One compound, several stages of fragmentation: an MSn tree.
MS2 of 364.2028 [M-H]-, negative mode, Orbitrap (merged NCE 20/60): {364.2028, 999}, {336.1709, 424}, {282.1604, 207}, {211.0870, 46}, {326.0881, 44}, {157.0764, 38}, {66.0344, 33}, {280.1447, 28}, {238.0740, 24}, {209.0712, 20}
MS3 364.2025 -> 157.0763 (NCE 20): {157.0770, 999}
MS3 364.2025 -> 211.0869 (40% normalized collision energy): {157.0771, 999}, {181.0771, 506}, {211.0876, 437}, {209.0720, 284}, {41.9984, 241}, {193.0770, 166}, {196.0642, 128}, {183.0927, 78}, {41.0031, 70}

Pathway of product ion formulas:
C22H26N3O2- -(C12H17NO2)-> C10H9N2-
C22H26N3O2- -(C9H15NO)-> C13H11N2O-
{"formula": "C22H27N3O2", "name": "N-[5-(AZEPANE-1-CARBONYL)-2-METHYLQUINOLIN-7-YL]CYCLOBUTANECARBOXAMIDE", "smiles": "Cc1ccc2c(C(=O)N3CCCCCC3)cc(NC(=O)C3CCC3)cc2n1"}
